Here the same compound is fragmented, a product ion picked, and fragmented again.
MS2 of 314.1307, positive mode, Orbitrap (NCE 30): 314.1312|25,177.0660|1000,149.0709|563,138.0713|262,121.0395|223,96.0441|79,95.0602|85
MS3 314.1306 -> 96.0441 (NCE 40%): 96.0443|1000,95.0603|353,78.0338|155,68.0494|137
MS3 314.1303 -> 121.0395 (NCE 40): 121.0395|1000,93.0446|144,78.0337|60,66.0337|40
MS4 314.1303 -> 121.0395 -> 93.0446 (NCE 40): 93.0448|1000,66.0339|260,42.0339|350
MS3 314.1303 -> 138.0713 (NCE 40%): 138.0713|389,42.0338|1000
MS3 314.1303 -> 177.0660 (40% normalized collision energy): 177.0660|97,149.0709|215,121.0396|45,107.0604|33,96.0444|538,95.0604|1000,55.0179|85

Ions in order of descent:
C17H17FN3O2+ -(C12H11FN2O)-> C5H6NO+
C17H17FN3O2+ -(C11H12FNO)-> C6H5N2O+ -(CO)-> C5H5N2+
C17H17FN3O2+ -(C9H8N2O2)-> C8H9FN+
C17H17FN3O2+ -(C8H8FN)-> C9H9N2O2+
1. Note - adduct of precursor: [M+H]+
2. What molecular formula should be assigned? C17H16FN3O2
3. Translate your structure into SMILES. CN1C(=O)CC(C(=O)Nc2ccncc2)C1c1ccc(F)cc1
